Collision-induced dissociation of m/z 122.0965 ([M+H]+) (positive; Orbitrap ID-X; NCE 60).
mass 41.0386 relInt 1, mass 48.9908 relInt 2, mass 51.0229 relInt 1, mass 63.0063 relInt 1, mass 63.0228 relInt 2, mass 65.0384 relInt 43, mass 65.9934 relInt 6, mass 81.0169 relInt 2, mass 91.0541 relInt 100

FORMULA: C8H11N
PRECURSOR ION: C8H12N+
FRAGMENTS: 91.0541 C7H7+
DIAGNOSTIC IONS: 91.0541 = benzyl/tropylium
CLASS: Phenylmethylamines
GROUPS: secondary amine; benzene ring
SMILES: c1ccccc1CNC
NAME: N-methylbenzylamine
